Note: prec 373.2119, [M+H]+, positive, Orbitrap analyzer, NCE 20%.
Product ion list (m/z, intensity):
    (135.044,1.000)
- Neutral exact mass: 372.2049
- Identify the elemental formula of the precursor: C21H29N2O4+
- Key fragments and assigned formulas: 135.044 C8H7O2+
- Neutral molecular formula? C21H28N2O4
- How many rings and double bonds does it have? 9
- Please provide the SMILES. CN1CCC(C(=O)N(Cc2ccc3c(c2)OCO3)C2CCCCC2)CC1=O
